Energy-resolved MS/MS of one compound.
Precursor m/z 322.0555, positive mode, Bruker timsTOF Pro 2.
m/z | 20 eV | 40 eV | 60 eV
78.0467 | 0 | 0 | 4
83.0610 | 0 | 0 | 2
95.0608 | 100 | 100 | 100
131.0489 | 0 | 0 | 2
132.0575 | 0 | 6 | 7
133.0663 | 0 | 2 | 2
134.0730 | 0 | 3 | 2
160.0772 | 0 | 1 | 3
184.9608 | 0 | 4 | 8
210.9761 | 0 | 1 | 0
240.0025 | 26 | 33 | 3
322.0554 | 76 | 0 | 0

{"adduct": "[M+H]+", "formula": "C14H16BrN3O", "smiles": "Cn1ccnc1CN1CCOc2ccc(Br)cc2C1"}
